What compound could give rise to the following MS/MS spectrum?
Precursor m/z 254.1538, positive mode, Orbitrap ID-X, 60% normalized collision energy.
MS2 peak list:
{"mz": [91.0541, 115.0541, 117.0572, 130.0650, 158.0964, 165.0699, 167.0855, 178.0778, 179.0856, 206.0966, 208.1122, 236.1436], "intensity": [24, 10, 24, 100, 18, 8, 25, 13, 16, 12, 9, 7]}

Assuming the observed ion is [M+H]+, M is 254.1538 - 1.0073 = 253.1465 Da.
Only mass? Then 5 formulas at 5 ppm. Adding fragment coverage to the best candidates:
C17H19NO -0.6 ppm, 96%
C7H17F2N7O +1.0 ppm, 67%
C9H23N3O3S +2.0 ppm, 8%
The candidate C17H19NO wins on explained fragment intensity; error -0.6 ppm, RDBE 9.
Fragment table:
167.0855 C13H11+, loss of C4H9NO
158.0964 C11H12N+, loss of C6H8O
130.0650 C9H8N+, loss of C8H12O
117.0572 C8H7N+, loss of C9H13O
91.0541 C7H7+, loss of C10H13NO
With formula C17H19NO, the structure that explains the spectrum is OC(c1ccccc1)(c1ccccc1)C1CCCN1.
